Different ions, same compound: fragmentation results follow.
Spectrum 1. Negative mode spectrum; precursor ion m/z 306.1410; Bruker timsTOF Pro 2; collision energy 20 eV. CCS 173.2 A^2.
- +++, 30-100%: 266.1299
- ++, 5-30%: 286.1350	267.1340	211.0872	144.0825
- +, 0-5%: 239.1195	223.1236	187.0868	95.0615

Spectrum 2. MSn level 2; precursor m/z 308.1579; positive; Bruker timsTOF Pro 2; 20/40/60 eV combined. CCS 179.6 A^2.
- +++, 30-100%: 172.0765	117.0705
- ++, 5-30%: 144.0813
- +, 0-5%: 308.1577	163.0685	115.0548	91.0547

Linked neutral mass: 307.1483 from 306.1410 as [M-H]-; 307.1506 from 308.1579 as [M+H]+
- Elemental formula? C16H19F2N3O
- Which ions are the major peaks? from the [M+H]+ precursor, 172.0765 C11H10NO+, 144.0813 C10H10N+, 115.0548 C9H7+
- Compound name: 2-[2-(difluoromethyl)piperazine-1-carbonyl]-4,6-dimethyl-1H-indole
- Canonical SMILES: Cc1cc(C)c2cc(C(=O)N3CCNCC3C(F)F)[nH]c2c1
